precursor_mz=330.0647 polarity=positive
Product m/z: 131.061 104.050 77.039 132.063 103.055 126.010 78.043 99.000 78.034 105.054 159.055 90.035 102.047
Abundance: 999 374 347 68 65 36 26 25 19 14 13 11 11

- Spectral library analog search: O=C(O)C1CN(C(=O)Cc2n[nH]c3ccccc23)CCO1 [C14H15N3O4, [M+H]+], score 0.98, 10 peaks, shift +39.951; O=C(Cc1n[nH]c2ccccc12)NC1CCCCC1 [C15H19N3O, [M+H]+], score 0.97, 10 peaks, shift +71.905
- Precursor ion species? [M+H]+
- What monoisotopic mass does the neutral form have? 329.0567
- Possible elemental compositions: C16H12ClN3O3 (+2.1 ppm), C11H17F2NO4S2 (+2.2 ppm), C19H8FN3O2 (-8.0 ppm), C10H10F2N7O2P (-8.3 ppm), C17H15NO2S2 (+9.1 ppm); 82 CHNOPSFCl formulas within 10 ppm
- What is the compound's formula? C16H12ClN3O3
- Key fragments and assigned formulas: 131.061 C8H7N2+; 126.010 C6H5ClN+; 77.039 C6H5+
- The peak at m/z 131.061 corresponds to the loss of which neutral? C8H6ClNO3
- List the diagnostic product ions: 77.039 = phenyl
- Structure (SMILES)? O=C(Cc1n[nH]c2ccccc12)Nc1cc(Cl)cc(C(=O)O)c1
- Which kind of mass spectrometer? Bruker timsTOF Pro 2
- CE: 60 eV
- Collision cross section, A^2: 184.2
